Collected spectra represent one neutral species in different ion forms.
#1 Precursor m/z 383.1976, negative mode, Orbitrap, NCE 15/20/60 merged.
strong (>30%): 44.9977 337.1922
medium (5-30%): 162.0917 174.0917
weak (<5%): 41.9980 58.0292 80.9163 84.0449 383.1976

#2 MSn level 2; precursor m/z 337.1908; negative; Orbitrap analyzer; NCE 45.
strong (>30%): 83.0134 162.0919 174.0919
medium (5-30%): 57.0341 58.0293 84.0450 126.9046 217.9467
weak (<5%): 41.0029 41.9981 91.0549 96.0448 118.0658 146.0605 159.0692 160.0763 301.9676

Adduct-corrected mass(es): 338.1994 from 383.1976 as [M+HCOO]-, 338.1981 from 337.1908 as [M-H]-.
Q: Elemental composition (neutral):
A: C21H26N2O2
Q: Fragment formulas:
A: from the [M+HCOO]- precursor, 337.1922 C21H25N2O2-, 174.0917 C11H12NO-, 162.0917 C10H12NO-
Q: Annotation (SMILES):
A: CC(NC(=O)CCCC(=O)NC(C)c1ccccc1)c1ccccc1
